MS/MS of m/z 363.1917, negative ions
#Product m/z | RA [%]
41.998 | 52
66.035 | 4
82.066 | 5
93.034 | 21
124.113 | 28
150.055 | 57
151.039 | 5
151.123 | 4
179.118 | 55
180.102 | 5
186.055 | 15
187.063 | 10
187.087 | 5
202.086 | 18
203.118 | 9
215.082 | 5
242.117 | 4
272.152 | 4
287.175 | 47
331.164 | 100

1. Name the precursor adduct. [M-H]-
2. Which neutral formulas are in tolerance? C12H25FN8O4 (+1.9 ppm), C19H28N2O5 (-2.3 ppm), C10H27F3N8OS (+2.5 ppm), C12H28N8O3S (-4.2 ppm); 20 CHNOPSFCl formulas within 5 ppm
3. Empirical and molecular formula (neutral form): C19H28N2O5
4. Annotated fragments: 331.164 C18H23N2O4-; 287.175 C17H23N2O2-; 202.086 C12H12NO2-; 179.118 C10H15N2O-; 150.055 C8H8NO2-; 124.113 C8H14N-; 93.034 C6H5O-; 41.998 CNO-
5. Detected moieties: ester; amide; methoxy; benzene ring
6. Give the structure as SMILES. COC(=O)C(CC(C)C)NC(=O)CCCNC(=O)c1ccc(OC)cc1
7. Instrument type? Orbitrap ID-X, MSn scans merged into one pseudo-MS2
8. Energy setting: NCE 15/20/40/60 merged
